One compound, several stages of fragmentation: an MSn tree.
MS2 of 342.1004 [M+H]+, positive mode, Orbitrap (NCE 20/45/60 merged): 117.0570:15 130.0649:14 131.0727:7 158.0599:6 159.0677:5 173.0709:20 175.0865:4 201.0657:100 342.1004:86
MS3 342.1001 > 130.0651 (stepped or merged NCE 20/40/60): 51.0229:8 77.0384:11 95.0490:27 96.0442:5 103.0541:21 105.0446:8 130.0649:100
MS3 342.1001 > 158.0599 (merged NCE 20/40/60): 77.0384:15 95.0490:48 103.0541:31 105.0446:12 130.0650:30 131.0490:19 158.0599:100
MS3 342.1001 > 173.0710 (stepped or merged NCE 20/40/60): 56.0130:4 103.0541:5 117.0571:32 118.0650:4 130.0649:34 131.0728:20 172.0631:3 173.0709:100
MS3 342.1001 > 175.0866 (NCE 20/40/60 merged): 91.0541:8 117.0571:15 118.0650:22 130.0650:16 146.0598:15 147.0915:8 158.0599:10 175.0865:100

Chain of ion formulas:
C18H17ClN3O2+ -(C9H9ClN2O2)-> C9H8N+
C18H17ClN3O2+ -(C8H9ClN2O)-> C10H8NO+
C18H17ClN3O2+ -(C8H8ClNO)-> C10H9N2O+
C18H17ClN3O2+ -(C8H6ClNO)-> C10H11N2O+
Formula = C18H16ClN3O2
Smiles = c1cc(CNC(=O)NCc2ccc(-c3ccoc3)nc2)ccc1Cl
